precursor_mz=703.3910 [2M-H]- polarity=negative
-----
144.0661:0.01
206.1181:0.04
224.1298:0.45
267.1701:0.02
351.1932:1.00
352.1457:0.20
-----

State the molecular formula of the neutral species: C18H28N2O5
Determine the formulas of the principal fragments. 351.1932 C18H27N2O5-, 224.1298 C12H18NO3-, 206.1181 C12H16NO2-
SMILES: CC1CCC(N2CC(C(=O)N3CCOC(CC(=O)O)C3)CC2=O)CC1
Which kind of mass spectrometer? Bruker timsTOF Pro 2
Collision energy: stepped 20/40/60 eV
CCS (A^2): 273.6
